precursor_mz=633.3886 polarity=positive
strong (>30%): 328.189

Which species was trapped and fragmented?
[2M+Na]+
Monoisotopic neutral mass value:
305.1991
Neutral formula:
C18H27NO3
Hydrogen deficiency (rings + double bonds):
6
Which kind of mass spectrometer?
Bruker timsTOF Pro 2
Collision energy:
20 eV
Collision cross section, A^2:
252.5
